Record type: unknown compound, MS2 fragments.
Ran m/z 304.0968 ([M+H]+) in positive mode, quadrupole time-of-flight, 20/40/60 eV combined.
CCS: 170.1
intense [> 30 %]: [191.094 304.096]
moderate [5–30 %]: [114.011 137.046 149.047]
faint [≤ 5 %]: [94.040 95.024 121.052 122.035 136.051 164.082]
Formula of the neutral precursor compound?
C14H14ClN5O
Canonical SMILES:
c1ncnc(N2CCCC2)c1NC(=O)c1cc(Cl)ccn1
